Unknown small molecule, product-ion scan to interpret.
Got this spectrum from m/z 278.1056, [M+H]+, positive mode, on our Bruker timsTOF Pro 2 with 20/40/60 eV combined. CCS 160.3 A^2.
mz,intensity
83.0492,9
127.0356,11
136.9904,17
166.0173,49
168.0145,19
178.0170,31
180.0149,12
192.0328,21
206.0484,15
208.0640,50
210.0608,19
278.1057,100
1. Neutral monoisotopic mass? 277.0982
2. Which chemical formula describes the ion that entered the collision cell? C14H17ClN3O+
3. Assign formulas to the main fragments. 208.0640 C10H11ClN3+; 206.0484 C10H9ClN3+; 192.0328 C9H7ClN3+; 178.0170 C8H5ClN3+; 166.0173 C7H5ClN3+; 136.9904 C6H2ClN2+; 83.0492 C5H7O+
4. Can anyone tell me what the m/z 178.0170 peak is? C8H5ClN3+
5. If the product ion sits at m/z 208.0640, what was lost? C4H6O
6. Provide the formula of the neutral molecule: C14H16ClN3O
7. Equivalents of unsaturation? 8
8. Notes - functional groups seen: aniline nitrogen, nitrile, pyridine, aryl chloride
9. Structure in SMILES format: N#Cc1cnc(N(CC2CCOC2)C2CC2)c(Cl)c1
